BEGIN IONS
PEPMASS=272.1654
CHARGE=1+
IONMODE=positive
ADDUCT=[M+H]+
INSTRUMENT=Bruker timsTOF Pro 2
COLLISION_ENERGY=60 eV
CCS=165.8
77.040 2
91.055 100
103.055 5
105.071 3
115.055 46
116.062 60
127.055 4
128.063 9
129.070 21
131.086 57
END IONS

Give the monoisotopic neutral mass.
271.1572
Which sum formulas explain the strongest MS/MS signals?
131.086 C10H11+, 129.070 C10H9+, 116.062 C9H8+, 115.055 C9H7+, 91.055 C7H7+
Identify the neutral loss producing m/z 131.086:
C7H11NO2
Do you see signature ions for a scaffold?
91.055 = benzyl/tropylium; 77.040 = phenyl
Formula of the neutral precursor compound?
C17H21NO2
Sum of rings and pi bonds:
8
Candidate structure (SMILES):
O=C(O)C1CC2CCC1N2Cc1ccc2c(c1)CCC2
Name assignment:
7-[(2,3-dihydro-1H-inden-5-yl)methyl]-7-azabicyclo[2.2.1]heptane-2-carboxylic acid
